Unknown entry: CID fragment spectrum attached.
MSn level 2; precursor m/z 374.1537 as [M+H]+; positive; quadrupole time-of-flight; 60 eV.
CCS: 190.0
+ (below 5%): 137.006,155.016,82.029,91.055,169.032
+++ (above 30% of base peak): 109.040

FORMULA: C19H23N3O3S
GROUPS: amide; sulfone; benzene ring; pyrazole
SMILES: c1nn(C2CCCC2)c(C)c1C(=O)N1CCS(=O)(=O)c2ccccc2C1
